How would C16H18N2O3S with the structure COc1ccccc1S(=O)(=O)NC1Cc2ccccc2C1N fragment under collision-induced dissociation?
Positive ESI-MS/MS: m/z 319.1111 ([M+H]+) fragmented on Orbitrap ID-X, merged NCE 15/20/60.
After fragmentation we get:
79.0539 20, 95.0488 53, 103.0539 32, 130.0650 33, 131.0729 100, 146.0600 20, 189.0217 12, 302.0850 42
